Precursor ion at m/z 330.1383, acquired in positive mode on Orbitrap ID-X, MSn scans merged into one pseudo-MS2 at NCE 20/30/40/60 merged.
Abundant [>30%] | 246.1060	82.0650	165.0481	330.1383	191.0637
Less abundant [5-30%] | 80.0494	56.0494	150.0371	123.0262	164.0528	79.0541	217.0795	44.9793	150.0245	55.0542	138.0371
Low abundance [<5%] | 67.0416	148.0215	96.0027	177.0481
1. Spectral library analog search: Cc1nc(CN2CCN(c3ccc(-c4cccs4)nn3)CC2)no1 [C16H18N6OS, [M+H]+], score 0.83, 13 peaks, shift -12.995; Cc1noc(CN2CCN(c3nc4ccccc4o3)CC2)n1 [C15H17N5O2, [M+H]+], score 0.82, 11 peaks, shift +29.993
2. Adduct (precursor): [M+H]+
3. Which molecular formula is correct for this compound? C16H19N5OS
4. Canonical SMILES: Cc1nnc(CN2CCN(c3nc4c(C)cccc4s3)CC2)o1
